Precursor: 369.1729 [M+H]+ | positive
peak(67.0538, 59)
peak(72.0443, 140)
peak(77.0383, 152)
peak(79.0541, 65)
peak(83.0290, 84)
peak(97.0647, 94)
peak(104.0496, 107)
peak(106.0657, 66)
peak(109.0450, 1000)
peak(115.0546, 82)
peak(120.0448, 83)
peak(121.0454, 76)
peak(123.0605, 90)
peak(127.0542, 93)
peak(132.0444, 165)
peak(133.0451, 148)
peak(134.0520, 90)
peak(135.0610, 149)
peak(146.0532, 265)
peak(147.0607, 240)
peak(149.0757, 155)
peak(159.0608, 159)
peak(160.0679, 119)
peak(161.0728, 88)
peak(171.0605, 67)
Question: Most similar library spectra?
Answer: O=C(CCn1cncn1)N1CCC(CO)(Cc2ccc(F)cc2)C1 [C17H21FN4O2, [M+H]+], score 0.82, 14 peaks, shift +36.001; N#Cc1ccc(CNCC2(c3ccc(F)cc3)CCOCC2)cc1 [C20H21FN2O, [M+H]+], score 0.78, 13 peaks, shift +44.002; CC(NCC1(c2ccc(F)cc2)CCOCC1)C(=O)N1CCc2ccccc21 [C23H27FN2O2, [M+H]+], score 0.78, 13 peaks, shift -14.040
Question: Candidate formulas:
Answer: C14H27Cl2FN6 (-0.6 ppm), C20H21FN4O2 (+2.1 ppm), C18H26FN2O3P (-2.4 ppm), C14H23F3N4O4 (-4.1 ppm); 72 CHNOPSFCl formulas within 10 ppm
Question: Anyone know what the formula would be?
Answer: C20H21FN4O2
Question: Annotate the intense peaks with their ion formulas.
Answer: 147.0607 C10H8F+; 146.0532 C10H7F+; 109.0450 C7H6F+
Question: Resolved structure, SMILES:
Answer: O=C(Cn1nnc2ccccc21)NCC1(c2cccc(F)c2)CCOCC1
Question: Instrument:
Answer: Bruker timsTOF Pro 2
Question: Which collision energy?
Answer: 60 eV
Question: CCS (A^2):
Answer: 184.9
